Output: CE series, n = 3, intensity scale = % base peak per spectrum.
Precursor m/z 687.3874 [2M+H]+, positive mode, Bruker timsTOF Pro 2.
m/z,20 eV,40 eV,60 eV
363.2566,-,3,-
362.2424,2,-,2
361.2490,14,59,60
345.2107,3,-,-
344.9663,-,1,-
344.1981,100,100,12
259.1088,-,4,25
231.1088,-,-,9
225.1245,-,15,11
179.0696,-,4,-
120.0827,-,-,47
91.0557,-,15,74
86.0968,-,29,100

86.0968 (C5H12N+) becomes the base peak at high energy, while 344.1981 (C19H26N3O3+) holds that role at low energy.
Which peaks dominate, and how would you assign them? 344.1981 C19H26N3O3+, 259.1088 C14H15N2O3+, 225.1245 C11H17N2O3+, 120.0827 C8H10N+, 91.0557 C7H7+, 86.0968 C5H12N+. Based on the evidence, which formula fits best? C19H25N3O3. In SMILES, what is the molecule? O=C(NCC(=O)N1CCCCC1)C1CC(=O)N(Cc2ccccc2)C1.
